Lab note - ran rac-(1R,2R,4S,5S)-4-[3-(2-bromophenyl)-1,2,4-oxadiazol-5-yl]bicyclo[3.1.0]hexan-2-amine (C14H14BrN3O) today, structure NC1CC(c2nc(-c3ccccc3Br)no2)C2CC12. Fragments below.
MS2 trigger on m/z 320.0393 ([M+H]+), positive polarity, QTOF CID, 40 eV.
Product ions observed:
less abundant (5-30%)	118.0534 [C7H6N2+]; 169.9608; 194.9558 [C7H4BrN2+]
abundant (above 30% of base peak)	77.0395 [C6H5+]; 79.0551 [C6H7+]; 154.9499 [C6H4Br+]; 196.9716 [C7H6BrN2+]; 222.9508 [C8H4BrN2O+]
